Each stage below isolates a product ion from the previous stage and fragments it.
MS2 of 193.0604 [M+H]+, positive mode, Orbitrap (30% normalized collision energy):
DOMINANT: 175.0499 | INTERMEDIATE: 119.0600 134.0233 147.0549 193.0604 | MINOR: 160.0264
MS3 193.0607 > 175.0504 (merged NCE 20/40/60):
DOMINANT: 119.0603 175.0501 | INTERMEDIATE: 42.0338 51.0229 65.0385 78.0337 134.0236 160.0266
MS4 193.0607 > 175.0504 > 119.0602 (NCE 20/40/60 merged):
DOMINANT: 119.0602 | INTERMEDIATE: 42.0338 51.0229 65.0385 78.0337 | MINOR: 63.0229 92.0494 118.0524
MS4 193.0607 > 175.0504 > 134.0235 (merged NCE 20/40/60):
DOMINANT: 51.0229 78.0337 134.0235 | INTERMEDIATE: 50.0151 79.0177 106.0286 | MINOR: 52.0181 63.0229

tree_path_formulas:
C9H9N2O3+ -(H2O)-> C9H7N2O2+ -(C2O2)-> C7H7N2+
C9H9N2O3+ -(H2O)-> C9H7N2O2+ -(C2H3N)-> C7H4NO2+
Q: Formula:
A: C9H8N2O3
Q: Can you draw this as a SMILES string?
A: Cn1cc(-c2ccoc2C(=O)O)cn1
